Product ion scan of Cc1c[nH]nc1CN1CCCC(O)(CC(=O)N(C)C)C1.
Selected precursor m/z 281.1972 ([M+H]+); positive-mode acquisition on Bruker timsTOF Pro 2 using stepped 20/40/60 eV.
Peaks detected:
HIGH, above 30% of base peak	95.0613 96.0813 169.1341 190.1346 263.1874 281.1977
MID, 5-30%	176.1189 218.1295
